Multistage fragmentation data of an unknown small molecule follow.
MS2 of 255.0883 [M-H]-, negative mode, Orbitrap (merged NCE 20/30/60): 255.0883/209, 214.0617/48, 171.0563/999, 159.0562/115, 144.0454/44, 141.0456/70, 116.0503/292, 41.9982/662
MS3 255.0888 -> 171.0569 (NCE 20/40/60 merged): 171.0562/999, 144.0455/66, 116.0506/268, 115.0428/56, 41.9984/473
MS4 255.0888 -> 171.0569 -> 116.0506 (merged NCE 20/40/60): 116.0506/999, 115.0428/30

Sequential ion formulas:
C13H11N4O2- -(C3H4N2O)-> C10H7N2O- -(C2HNO)-> C8H6N-
{"formula": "C13H12N4O2", "smiles": "Cc1noc(CNC(=O)c2cc3ccccc3[nH]2)n1"}
